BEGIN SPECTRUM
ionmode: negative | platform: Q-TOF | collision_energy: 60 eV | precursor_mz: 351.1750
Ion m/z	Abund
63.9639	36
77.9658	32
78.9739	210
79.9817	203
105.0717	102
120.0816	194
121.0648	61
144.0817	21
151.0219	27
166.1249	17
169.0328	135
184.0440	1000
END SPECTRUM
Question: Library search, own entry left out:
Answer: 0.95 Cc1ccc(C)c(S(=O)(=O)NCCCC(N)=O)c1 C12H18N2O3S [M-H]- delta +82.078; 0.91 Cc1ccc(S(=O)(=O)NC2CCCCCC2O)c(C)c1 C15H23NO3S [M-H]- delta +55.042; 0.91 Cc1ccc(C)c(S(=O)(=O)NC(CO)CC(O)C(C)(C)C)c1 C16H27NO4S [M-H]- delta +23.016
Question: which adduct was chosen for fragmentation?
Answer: [M-H]-
Question: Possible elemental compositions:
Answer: C18H28N2O3S (+0.6 ppm), C26H24O (-1.2 ppm), C11H22F6N6 (+3.6 ppm), C15H26F6O2 (-4.0 ppm), C13H26F2N6OS (-9.7 ppm); 45 CHNOPSFCl formulas within 10 ppm
Question: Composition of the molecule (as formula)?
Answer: C18H28N2O3S
Question: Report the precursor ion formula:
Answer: C18H27N2O3S-
Question: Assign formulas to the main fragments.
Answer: 184.0440 C8H10NO2S-; 169.0328 C8H9O2S-; 121.0648 C8H9O-; 120.0816 C8H10N-; 105.0717 C8H9-; 79.9817 H2NO2S-; 78.9739 HNO2S-; 63.9639 O2S-
Question: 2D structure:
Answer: C(NC(=O)C(C)(C)NS(=O)(=O)c1cc(C)ccc1C)C1CCCC1
